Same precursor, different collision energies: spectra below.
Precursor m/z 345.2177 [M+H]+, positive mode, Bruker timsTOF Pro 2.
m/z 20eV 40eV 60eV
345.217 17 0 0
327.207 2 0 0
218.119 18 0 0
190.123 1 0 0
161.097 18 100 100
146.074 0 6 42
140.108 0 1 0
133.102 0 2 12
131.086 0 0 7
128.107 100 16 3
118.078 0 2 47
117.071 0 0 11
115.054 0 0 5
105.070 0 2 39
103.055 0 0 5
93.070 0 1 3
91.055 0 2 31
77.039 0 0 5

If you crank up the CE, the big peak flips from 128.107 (C7H14NO+) to 161.097 (C11H13O+).
{"fragments": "218.119 C13H16NO2+; 161.097 C11H13O+; 146.074 C10H10O+; 133.102 C10H13+; 128.107 C7H14NO+; 118.078 C9H10+; 117.071 C9H9+; 91.055 C7H7+", "formula": "C20H28N2O3", "smiles": "CC(C)(C)c1ccc(C(=O)NCC(=O)N2CC3(CCOCC3)C2)cc1", "name": "4-tert-butyl-N-(2-{7-oxa-2-azaspiro[3.5]nonan-2-yl}-2-oxoethyl)benzamide"}
